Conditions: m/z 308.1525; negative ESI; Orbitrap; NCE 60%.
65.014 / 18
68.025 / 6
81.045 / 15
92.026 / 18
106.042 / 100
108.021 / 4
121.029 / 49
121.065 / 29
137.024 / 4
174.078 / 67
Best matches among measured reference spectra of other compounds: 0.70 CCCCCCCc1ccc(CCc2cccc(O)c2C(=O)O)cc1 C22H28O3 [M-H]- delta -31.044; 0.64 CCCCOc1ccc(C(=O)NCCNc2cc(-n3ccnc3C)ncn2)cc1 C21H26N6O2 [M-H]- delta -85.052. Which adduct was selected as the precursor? [M-H]-. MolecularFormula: C17H19N5O. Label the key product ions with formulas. 106.042 C5H4N3-; 92.026 C4H2N3-. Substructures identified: methoxy; benzene ring; imidazole; pyrimidine. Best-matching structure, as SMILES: COc1cccc(CCNc2cc(-n3ccnc3C)ncn2)c1.
